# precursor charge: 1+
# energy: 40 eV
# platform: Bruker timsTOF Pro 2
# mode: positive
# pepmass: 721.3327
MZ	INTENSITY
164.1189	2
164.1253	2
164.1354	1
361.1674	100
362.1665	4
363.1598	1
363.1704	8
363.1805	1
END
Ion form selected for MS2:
[2M+H]+
Chemical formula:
C18H24N4O2S
Annotated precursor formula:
C36H49N8O4S2+
Groups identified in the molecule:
sulfonamide; benzene ring
Resolved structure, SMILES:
CC(C)c1nc2n(n1)CCCC2NS(=O)(=O)C1Cc2ccccc2C1
